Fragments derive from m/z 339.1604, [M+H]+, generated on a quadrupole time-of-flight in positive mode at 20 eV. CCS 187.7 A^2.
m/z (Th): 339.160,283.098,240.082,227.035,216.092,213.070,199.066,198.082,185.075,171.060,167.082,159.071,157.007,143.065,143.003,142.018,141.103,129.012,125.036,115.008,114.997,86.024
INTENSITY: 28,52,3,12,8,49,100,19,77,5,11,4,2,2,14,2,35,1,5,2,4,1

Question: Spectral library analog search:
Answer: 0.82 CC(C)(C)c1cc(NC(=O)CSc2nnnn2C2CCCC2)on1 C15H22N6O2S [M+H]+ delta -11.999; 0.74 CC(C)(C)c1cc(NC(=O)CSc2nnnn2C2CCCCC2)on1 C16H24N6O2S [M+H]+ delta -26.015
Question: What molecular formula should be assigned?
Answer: C14H22N6O2S
Question: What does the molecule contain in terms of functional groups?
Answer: amide, thioether
Question: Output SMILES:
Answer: CC(C)Cn1nnnc1SCC(=O)Nc1cc(C(C)(C)C)no1
